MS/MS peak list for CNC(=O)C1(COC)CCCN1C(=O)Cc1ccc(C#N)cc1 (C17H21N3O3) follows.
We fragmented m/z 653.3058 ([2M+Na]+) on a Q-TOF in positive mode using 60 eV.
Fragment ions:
mz,intensity,formula
106.066,14,C7H8N+
180.064,11,C7H11NNaO3+
195.091,8,C13H11N2+
338.148,100,C17H21N3NaO3+
CCS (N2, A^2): 238.9
